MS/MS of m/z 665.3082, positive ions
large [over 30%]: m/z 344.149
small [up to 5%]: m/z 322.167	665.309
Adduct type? [2M+Na]+. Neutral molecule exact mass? 321.1590. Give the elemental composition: C18H19N5O. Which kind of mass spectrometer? Bruker timsTOF Pro 2. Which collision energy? 20 eV. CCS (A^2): 242.9.
